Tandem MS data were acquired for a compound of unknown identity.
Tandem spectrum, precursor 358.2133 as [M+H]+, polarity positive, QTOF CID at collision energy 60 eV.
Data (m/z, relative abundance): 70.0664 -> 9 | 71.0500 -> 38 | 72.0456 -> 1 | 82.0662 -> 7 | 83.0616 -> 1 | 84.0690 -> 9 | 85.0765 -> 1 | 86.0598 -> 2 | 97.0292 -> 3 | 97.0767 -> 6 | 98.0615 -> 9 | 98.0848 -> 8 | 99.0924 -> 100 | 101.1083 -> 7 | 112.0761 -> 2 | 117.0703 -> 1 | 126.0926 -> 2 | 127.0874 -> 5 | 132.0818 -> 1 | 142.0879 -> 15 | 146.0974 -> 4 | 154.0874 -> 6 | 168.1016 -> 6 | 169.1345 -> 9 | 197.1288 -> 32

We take [M+H]+, so the intact neutral weighs 358.2133 - 1.0073 = 357.2060 Da.
Mass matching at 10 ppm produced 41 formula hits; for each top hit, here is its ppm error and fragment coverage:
C17H28FN3O4 -1.0 ppm, 100%
C20H27N3O3 +2.2 ppm, 100%
C14H28N7O2P +5.1 ppm, 100%
Tied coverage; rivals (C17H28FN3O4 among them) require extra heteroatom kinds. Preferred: C20H27N3O3, +2.2 ppm, RDBE 9.
Breaking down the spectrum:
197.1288 C10H17N2O2+, loss of C10H11NO
169.1345 C9H17N2O+, loss of C11H11NO2
142.0879 C7H12NO2+, loss of C13H16N2O
99.0924 C5H11N2+, loss of C15H17NO3
98.0848 C5H10N2+, loss of C15H18NO3
98.0615 C5H8NO+, loss of C15H20N2O2
84.0690 C4H8N2+, loss of C16H20NO3
71.0500 C4H7O+, loss of C16H21N3O2
70.0664 C4H8N+, loss of C16H20N2O3
Interpreted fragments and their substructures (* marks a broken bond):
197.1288 *CN1CCN(C(=O)C2CCCO2)CC1
99.0924 *CN1CCN(*)CC1
98.0848 *CN1CCN(*)CC1
84.0690 *N1CCN(*)CC1
Output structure O=C(CN1CCN(C(=O)C2CCCO2)CC1)N1CCc2ccccc2C1, formula C20H27N3O3.
